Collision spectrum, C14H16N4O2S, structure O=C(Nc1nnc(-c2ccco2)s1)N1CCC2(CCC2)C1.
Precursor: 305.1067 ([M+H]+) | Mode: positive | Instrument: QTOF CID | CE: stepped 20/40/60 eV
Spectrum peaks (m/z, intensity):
m/z=77.0393, I=2
m/z=81.0705, I=4
m/z=85.9699, I=2
m/z=91.0549, I=2
m/z=93.0704, I=5
m/z=94.0291, I=2
m/z=95.0862, I=25
m/z=98.0066, I=4
m/z=109.0655, I=3
m/z=110.0974, I=2
m/z=112.1128, I=17
m/z=138.0922, I=11
m/z=166.0079, I=11
m/z=194.0029, I=100
m/z=305.1070, I=95
Ion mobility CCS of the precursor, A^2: 171.9
